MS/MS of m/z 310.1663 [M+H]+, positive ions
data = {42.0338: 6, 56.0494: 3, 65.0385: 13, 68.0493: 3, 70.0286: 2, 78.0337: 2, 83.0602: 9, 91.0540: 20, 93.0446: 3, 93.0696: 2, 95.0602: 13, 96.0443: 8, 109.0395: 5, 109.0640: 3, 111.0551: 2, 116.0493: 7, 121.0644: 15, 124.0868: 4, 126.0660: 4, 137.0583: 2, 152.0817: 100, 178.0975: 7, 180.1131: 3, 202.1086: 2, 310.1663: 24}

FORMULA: C17H19N5O
FRAGMENTS: 152.0817 C7H10N3O+, 95.0602 C5H7N2+, 91.0540 C7H7+, 83.0602 C4H7N2+, 65.0385 C5H5+
SMILES: c1cc(OC)nc(N2CCN(Cc3ccc(C#N)cc3)CC2)n1
INSTRUMENT: Orbitrap ID-X, MSn scans merged into one pseudo-MS2
COLLISION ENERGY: NCE 20/30/40/60 merged
